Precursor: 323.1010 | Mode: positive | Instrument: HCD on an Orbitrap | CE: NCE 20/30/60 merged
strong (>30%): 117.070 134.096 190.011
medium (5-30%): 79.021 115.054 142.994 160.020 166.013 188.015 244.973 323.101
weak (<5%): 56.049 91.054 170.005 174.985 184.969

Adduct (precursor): [M+H-H2O]+
Elemental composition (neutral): C16H15F3N2O3
functional_groups: amide, alcohol, benzene ring, pyridine, trifluoromethyl
Enter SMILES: CC(O)(CNC(=O)c1c[nH]c(=O)c(C(F)(F)F)c1)c1ccccc1
